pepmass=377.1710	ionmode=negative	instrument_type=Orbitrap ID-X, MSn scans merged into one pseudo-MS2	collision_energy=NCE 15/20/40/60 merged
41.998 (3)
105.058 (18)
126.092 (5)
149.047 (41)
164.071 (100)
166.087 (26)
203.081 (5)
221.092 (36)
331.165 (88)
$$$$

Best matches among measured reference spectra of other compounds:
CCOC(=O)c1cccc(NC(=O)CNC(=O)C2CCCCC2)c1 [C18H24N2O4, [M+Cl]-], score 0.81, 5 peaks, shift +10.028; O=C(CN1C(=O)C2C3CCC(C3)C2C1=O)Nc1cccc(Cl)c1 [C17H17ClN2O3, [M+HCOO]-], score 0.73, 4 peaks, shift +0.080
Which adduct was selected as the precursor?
[M+HCOO]-
Candidate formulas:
C13H24F4N2O3 (+1.5 ppm), C19H25FN2S (+1.7 ppm), C16H26F2N2OS (-1.8 ppm), C18H24N2O4 (-2.4 ppm), C18H30ClFS (-3.9 ppm); 18 CHNOPSFCl formulas within 5 ppm
Give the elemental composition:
C18H24N2O4
Best-matching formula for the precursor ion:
C19H25N2O6-
Anyone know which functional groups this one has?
ester, amide, methoxy, benzene ring
Top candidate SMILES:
COC(=O)c1ccc(NC(=O)CNC(=O)C2CCCCC2)c(C)c1
